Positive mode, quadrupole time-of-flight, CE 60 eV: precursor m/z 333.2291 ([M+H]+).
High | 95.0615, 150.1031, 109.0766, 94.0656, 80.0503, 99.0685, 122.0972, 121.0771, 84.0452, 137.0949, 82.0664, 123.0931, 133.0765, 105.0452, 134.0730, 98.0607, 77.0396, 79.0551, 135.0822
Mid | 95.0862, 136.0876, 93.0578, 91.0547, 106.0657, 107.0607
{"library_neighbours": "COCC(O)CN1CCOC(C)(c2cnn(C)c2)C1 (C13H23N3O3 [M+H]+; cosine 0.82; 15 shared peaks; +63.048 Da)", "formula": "C18H28N4O2", "fragments": "150.1031 C8H12N3+, 109.0766 C6H9N2+, 95.0615 C5H7N2+", "smiles": "Cn1cc(C2(C)CN(CCCC3(C#N)CCOCC3)CCO2)cn1"}
